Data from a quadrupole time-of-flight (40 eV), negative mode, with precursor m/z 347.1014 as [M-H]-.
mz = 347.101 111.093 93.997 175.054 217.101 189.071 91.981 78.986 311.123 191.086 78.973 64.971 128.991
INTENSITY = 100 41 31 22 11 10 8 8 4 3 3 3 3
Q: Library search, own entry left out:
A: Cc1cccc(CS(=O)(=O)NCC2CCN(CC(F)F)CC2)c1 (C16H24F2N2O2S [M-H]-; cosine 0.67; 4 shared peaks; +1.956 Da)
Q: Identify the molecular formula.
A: C15H22ClFN2O2S
Q: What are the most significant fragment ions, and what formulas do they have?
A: 189.071 C7H13N2O2S-; 175.054 C6H11N2O2S-; 111.093 C6H11N2-; 93.997 CH4NO2S-; 91.981 CH2NO2S-
Q: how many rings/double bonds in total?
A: 5
Q: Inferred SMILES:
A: CC(c1ccc(F)c(Cl)c1)N1CCC(CNS(C)(=O)=O)CC1
Q: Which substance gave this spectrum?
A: N-({1-[1-(3-chloro-4-fluorophenyl)ethyl]piperidin-4-yl}methyl)methanesulfonamide
